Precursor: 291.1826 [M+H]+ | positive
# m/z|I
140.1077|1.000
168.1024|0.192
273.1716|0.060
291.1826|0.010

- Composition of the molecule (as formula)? C15H22N4O2
- Note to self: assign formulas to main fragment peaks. 273.1716 C15H21N4O+, 168.1024 C9H14NO2+, 140.1077 C8H14NO+
- Suggested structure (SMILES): CC(C)C(C(=O)Nc1cc(C2CC2)n[nH]1)N1CCCC1=O
- MS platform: Bruker timsTOF Pro 2
- CE: 20 eV
- Collision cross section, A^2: 174.1
